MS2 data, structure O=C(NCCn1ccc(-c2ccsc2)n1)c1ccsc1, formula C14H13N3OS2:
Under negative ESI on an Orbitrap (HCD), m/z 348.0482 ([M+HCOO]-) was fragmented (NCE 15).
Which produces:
**tall** 44.998, 302.042 [C14H12N3OS2-]
**medium** 149.017 [C7H5N2S-]
